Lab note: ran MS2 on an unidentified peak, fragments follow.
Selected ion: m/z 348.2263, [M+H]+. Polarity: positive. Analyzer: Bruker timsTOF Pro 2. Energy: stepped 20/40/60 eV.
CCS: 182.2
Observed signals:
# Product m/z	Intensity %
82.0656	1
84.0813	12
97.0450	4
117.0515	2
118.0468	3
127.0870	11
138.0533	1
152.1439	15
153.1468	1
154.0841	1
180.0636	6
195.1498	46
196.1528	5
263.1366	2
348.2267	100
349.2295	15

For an [M+H]+ ion, the uncharged species has mass 348.2263 - 1.0073 = 347.2190 Da.
Q: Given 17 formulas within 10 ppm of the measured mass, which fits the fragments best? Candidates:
C12H26FN9O2 -0.9 ppm, 76%
C17H28F3N3O +1.7 ppm, 82%
C15H25N9O +2.4 ppm, 74%
Final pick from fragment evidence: C17H28F3N3O, at +1.7 ppm, RDBE 4.
Main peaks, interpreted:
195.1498 C11H19N2O+, loss of C6H10F3N
180.0636 C7H9F3NO+, loss of C10H20N2
152.1439 C10H18N+, loss of C7H11F3N2O
127.0870 C6H11N2O+, loss of C11H18F3N
84.0813 C5H10N+, loss of C12H19F3N2O; tetrahydropyridinium (piperidine type)
Fragments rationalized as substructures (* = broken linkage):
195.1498 *C(=O)NC1CCN(C2CCCC2)CC1
180.0636 *C(=O)N1CCC(C(F)(F)F)CC1
152.1439 *C1CCN(C2CCCC2)CC1
Identity: N-(1-cyclopentylpiperidin-4-yl)-4-(trifluoromethyl)piperidine-1-carboxamide, C17H28F3N3O, structure O=C(NC1CCN(C2CCCC2)CC1)N1CCC(C(F)(F)F)CC1.
